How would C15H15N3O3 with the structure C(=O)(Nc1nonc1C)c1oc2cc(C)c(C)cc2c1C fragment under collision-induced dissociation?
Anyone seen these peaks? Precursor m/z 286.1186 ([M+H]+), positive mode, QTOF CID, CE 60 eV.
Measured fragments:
30-100%: 131.0865 [C10H11+]; 115.0550 [C9H7+]; 116.0631 [C9H8+]; 91.0552; 128.0628 [C10H8+]
5-30%: 187.0763 [C12H11O2+]; 129.0701 [C10H9+]; 105.0709
